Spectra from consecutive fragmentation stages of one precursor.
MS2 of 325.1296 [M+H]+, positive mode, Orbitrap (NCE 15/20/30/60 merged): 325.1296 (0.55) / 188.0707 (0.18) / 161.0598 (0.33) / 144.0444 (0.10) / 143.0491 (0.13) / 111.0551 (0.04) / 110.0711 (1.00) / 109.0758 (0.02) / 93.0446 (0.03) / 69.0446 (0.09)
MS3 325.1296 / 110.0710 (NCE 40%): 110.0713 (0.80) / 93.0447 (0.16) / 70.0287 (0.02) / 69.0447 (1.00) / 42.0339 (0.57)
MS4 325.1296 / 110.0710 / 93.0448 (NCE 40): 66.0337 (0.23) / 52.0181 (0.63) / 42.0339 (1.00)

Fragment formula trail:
C17H17N4O3+, minus C12H9NO3 gives C5H8N3+, minus H3N gives C5H5N2+
Which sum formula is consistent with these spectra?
C17H16N4O3
Output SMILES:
Cc1ccc2c(c1)C(=O)N(C(C)C(=O)Nc1ccnc(C)n1)C2=O
